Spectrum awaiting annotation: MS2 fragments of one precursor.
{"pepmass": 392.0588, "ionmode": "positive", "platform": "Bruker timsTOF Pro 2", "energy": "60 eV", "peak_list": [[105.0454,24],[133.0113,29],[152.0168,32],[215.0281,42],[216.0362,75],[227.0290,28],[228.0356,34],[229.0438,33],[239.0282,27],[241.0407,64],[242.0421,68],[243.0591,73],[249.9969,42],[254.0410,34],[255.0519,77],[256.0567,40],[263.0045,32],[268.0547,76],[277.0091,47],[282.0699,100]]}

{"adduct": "[M+H]+", "formula": "C16H14ClN5O3S", "groups": "carboxylic acid; thiophene; pyrimidine", "smiles": "O=C(O)Cn1cc(C=C(Cl)c2nc3sc4c(c3c(=O)[nH]2)CCCC4)nn1"}
